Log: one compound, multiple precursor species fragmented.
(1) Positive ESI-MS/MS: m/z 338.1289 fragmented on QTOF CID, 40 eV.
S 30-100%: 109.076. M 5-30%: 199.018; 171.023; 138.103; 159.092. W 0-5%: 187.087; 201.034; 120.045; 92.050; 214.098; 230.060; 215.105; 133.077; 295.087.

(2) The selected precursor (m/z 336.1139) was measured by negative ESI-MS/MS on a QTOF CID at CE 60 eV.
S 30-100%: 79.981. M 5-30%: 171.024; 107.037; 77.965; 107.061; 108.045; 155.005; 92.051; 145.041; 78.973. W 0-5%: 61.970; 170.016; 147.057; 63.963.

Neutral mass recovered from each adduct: 337.1216 from 338.1289 as [M+H]+, 337.1212 from 336.1139 as [M-H]-.
FORMULA	C14H19N5O3S
FRAGMENTS	from the [M+H]+ precursor, 201.034 C7H9N2O3S+, 199.018 C7H7N2O3S+, 138.103 C7H12N3+, 120.045 C7H6NO+, 109.076 C6H9N2+
SMILES	Cc1ncc(S(N)(=O)=O)cc1C(=O)N(C)Cc1cnn(C)c1C
NAME	N-[(1,5-dimethyl-1H-pyrazol-4-yl)methyl]-N,2-dimethyl-5-sulfamoylpyridine-3-carboxamide
